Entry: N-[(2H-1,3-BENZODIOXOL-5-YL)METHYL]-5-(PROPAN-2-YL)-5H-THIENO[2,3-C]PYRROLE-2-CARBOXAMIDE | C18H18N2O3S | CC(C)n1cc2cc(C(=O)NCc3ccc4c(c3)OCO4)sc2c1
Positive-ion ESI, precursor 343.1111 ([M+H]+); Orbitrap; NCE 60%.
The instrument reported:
[
192.0475(10)
150.0006(2)
135.0437(100)
105.0332(2)
95.0487(3)
79.0539(5)
]
